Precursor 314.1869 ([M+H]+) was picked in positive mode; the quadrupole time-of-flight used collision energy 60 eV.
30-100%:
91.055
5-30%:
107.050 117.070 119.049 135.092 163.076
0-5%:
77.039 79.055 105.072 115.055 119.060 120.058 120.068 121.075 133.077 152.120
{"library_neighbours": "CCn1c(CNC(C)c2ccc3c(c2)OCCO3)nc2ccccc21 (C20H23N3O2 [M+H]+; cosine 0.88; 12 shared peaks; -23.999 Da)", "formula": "C18H23N3O2", "fragments": "163.076 C10H11O2+, 135.092 C8H11N2+, 119.049 C8H7O+, 107.050 C7H7O+, 91.055 C7H7+", "diagnostic_ions": "91.055 = benzyl/tropylium, 77.039 = phenyl", "smiles": "CC(NCC1CCn2ccnc2C1)c1ccc2c(c1)OCCO2"}
